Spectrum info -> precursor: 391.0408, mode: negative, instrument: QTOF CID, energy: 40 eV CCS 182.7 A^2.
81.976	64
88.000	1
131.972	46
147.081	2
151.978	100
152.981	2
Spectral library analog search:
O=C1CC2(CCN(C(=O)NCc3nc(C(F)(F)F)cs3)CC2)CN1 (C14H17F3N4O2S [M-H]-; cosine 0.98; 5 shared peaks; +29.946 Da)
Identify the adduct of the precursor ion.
[M-H]-
Monoisotopic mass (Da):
392.0476
Give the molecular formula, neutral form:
C15H15F3N2O3S2
What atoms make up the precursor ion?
C15H14F3N2O3S2-
Proposed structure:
CC1(C)Cc2cccc(S(=O)(=O)NCc3nc(C(F)(F)F)cs3)c2O1
Record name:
2,2-dimethyl-N-{[4-(trifluoromethyl)-1,3-thiazol-2-yl]methyl}-2,3-dihydro-1-benzofuran-7-sulfonamide
